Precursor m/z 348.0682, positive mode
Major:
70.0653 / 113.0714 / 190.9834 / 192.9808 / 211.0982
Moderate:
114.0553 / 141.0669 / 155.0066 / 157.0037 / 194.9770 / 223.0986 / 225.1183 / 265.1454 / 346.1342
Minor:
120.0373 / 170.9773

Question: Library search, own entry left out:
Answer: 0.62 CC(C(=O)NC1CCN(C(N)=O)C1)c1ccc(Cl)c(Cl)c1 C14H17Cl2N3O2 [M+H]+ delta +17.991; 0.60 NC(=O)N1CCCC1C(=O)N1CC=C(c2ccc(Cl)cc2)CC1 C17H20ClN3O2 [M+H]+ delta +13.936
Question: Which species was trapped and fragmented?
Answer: [M+H]+
Question: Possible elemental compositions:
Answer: C14H16Cl2FN3O2 (+1.6 ppm), C20H11ClFN3 (-4.7 ppm), C9H19Cl2N5O3S (+6.8 ppm), C8H19ClN5O4PS (+7.3 ppm), C21H11F2NS (+8.3 ppm); 103 CHNOPSFCl formulas within 10 ppm
Question: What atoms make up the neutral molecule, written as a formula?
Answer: C14H16Cl2FN3O2
Question: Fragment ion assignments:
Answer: 190.9834 C8H6Cl2F+, 155.0066 C8H5ClF+, 141.0669 C6H9N2O2+, 120.0373 C8H5F+, 113.0714 C5H9N2O+, 70.0653 C4H8N+
Question: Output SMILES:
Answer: CC(NC(=O)C1CCCN1C(N)=O)c1cc(Cl)cc(Cl)c1F
Question: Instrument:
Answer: Bruker timsTOF Pro 2
Question: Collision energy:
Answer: 40 eV
Question: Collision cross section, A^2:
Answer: 178.1
